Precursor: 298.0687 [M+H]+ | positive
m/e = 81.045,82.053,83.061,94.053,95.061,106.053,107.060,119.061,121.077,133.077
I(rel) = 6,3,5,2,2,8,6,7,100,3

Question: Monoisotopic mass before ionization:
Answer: 297.0606
Question: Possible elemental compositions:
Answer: C9H16NO8P (+0.2 ppm), C10H16ClNO7 (-0.4 ppm), C12H15N3O2S2 (+2.9 ppm), C20H8FNO (+8.2 ppm); 50 CHNOPSFCl formulas within 10 ppm
Question: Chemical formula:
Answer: C12H15N3O2S2
Question: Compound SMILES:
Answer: O=S(=O)(NCC1CCn2ccnc2C1)c1cccs1
Question: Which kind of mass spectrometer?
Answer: Bruker timsTOF Pro 2
Question: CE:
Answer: 60 eV
Question: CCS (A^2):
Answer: 160.8
